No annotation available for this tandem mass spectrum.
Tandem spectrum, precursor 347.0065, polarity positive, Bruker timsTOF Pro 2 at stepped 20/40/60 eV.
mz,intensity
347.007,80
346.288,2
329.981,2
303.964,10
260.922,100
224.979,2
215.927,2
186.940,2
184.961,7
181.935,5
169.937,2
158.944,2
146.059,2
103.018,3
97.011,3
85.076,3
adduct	[M+H]+
precursor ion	C12H16BrN2O3S+
formula	C12H15BrN2O3S
rdbe	6
groups	amide; secondary amine; benzene ring; piperazine; aryl bromide
smiles	CS(=O)(=O)c1cc(C(=O)N2CCNCC2)ccc1Br
